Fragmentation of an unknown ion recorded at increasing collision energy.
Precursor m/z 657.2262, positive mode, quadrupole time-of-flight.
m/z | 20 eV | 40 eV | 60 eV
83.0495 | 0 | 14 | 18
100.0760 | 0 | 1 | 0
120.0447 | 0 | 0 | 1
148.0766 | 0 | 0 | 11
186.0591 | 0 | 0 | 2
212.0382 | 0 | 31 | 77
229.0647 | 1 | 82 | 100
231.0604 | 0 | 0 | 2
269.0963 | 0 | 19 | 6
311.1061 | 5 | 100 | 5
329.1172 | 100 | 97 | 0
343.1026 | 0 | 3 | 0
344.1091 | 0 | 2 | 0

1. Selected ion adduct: [2M+H]+
2. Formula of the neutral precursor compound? C14H20N2O5S
3. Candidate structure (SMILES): CN(C)S(=O)(=O)c1ccc(C(=O)NC(C)(C)CC(=O)O)cc1
